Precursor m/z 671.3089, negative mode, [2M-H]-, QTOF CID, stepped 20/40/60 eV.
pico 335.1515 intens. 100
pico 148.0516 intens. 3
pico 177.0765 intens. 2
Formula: C19H20N4O2
Rdbe: 12
Smiles: Cc1ccccc1C1CC1C(=O)NCCc1nnc(-c2ccco2)[nH]1
